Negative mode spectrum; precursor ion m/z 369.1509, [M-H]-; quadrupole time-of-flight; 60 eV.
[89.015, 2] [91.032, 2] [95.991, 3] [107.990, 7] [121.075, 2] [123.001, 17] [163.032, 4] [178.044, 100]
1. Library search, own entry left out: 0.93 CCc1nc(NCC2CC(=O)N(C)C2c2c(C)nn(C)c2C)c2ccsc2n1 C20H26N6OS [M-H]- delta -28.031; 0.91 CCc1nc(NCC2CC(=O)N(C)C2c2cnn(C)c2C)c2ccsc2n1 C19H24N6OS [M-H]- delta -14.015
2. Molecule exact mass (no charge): 370.1576
3. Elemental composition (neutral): C18H22N6OS
4. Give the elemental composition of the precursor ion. C18H21N6OS-
5. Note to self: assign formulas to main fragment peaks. 178.044 C8H8N3S-, 163.032 C8H7N2S-
6. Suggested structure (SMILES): CCc1nc(NCC2CC(=O)N(C)C2c2cnn(C)c2)c2ccsc2n1
